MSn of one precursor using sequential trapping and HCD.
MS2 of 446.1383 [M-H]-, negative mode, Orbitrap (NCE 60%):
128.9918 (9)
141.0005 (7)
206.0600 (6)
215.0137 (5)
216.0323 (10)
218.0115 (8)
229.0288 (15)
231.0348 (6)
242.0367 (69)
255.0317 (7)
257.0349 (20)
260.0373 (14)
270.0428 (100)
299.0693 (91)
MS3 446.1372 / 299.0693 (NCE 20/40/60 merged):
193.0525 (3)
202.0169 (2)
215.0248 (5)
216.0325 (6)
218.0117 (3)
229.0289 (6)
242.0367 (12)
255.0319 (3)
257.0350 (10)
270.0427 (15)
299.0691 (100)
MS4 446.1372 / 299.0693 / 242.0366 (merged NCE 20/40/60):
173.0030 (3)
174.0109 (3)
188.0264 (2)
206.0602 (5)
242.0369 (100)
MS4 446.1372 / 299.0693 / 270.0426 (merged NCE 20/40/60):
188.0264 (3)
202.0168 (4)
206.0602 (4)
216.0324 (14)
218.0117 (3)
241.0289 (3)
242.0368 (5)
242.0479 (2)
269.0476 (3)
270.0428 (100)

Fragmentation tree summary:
C24H21ClN5O2-, minus C9H9NO gives C15H12ClN4O-, minus CH3N gives C14H9ClN3O-
Formula	C24H22ClN5O2
Smiles	CCc1ccc(NC(=O)N2CCc3nc4cc(-c5ccccc5Cl)[nH]n4c(=O)c3C2)cc1
